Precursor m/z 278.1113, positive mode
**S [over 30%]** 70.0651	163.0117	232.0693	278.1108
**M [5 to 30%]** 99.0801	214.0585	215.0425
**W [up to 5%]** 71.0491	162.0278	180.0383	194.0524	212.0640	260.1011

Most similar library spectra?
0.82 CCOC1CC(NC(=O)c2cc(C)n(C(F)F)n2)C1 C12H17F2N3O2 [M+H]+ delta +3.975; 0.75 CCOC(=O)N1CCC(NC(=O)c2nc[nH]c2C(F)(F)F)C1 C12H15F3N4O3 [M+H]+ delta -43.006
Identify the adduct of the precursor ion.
[M+H]+
So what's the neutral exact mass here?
277.1038
Candidate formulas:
C11H14F3N3O2 (+0.8 ppm), C16H17ClFN (+2.4 ppm), C14H13F2N3O (+4.9 ppm); 22 CHNOPSFCl formulas within 10 ppm
What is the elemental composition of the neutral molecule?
C11H14F3N3O2
Determine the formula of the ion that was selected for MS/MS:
C11H15F3N3O2+
Exercise: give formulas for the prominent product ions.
232.0693 C9H9F3N3O+; 214.0585 C9H7F3N3+; 163.0117 C5H2F3N2O+; 99.0801 C6H11O+; 70.0651 C4H8N+
Write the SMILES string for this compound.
C(C)OC1CC(NC(=O)c2nc[nH]c2C(F)(F)F)C1
MS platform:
Bruker timsTOF Pro 2
Collision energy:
20 eV
CCS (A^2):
153.2
